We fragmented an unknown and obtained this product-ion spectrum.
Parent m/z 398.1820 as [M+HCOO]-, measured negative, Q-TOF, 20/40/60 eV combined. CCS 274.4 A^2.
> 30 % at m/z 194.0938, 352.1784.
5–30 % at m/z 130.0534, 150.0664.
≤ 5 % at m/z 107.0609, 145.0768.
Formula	C19H23N5O2
Smiles	CC1Cc2c(C(=O)NCCc3nc4ccccc4n3C)n[nH]c2C(C)O1
